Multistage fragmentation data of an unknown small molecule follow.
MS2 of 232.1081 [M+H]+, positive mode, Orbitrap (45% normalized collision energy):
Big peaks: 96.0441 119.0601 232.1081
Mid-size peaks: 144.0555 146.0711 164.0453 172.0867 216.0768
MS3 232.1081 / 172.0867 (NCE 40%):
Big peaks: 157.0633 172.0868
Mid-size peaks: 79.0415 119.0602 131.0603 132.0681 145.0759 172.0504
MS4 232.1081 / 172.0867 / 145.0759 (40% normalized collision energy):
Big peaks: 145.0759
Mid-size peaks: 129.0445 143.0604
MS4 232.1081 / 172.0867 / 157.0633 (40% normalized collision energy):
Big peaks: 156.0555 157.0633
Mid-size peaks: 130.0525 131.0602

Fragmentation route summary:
C12H14N3O2+, minus C2H4O2 gives C10H10N3+, minus CHN gives C9H9N2+
C12H14N3O2+, minus C2H4O2 gives C10H10N3+, minus CH3 gives C9H7N3+
Neutral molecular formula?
C12H13N3O2
Tentative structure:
C(=O)(O)c1cc(C(C)C)n(-c2ccncc2)n1
